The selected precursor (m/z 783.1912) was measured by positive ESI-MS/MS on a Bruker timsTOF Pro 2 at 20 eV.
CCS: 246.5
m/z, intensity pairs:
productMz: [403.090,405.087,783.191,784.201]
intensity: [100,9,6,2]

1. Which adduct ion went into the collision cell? [2M+Na]+
2. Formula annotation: C18H18F2N2O3S
